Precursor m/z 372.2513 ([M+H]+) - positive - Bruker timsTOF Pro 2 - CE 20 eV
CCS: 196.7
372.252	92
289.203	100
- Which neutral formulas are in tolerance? C21H32F3NO (+1.1 ppm), C19H29N7O (+1.8 ppm), C18H36F3NOS (-7.9 ppm); 26 CHNOPSFCl formulas within 10 ppm
- Deduce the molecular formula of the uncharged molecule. C19H29N7O
- Identify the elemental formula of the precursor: C19H30N7O+
- Inferred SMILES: CC(C)C1OCCCC1Nc1ccnc(N2CCCC2c2nncn2C)n1
